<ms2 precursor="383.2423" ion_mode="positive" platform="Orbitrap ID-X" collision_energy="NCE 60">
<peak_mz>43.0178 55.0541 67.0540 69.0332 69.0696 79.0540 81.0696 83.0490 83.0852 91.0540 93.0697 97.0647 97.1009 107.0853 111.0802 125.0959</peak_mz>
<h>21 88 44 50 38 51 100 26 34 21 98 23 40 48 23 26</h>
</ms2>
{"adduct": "[M+H-H2O]+", "candidate_formulas": "C21H36O7 (-1.3 ppm), C17H32F4N4O2 (-1.4 ppm), C23H30F2N4 (+4.3 ppm); 31 CHNOPSFCl formulas within 5 ppm", "formula": "C21H36O7", "fragments": "107.0853 C8H11+; 97.1009 C7H13+; 93.0697 C7H9+; 81.0696 C6H9+; 79.0540 C6H7+; 69.0332 C4H5O+; 67.0540 C5H7+; 55.0541 C4H7+", "class": "Organic acids and derivatives > Carboxylic acids and derivatives > Dicarboxylic acids and derivatives", "smiles": "CCC(O)CC1CCC(C(C)C(=O)OC(C)CC2CCC(C(C)C(=O)O)O2)O1", "name": "Bonactin", "main_genus": "Streptomyces"}
